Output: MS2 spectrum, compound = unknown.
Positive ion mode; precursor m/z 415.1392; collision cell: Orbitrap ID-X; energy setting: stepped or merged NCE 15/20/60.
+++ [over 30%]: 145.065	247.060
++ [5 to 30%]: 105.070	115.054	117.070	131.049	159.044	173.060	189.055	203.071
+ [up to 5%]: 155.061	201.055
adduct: [M+H]+
formula: C22H22O8
smiles: c1(OC)cc(C2c3cc4c(c(O)c3CC3COC(=O)C32)OCO4)cc(OC)c1OC
name: beta-Peltatin
